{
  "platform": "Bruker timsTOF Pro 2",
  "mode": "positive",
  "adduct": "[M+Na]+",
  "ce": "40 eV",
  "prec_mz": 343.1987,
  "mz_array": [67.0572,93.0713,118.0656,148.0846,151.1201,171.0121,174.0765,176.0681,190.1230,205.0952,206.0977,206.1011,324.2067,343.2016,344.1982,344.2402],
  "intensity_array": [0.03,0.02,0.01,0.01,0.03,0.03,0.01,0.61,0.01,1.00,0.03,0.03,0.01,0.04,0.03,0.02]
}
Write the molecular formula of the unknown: C18H28N2O3. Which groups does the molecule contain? amide; lactam. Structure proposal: O=C1CCCCCN1CC(=O)N1CC2(CCOCC2)C1C1CC1.
